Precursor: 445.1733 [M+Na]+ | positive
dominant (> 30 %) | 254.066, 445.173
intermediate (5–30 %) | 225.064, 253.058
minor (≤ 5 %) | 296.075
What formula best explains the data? C24H26N2O5
Major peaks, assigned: 254.066 C12H11N2NaO3+; 253.058 C12H10N2NaO3+; 225.064 C11H10N2NaO2+
Structural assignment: c1(C(=O)Nc2ccc(OC)c(NC(=O)COc3cc(C)ccc3C(C)C)c2)ccco1
MS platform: Orbitrap ID-X
CE: merged NCE 20/45/60
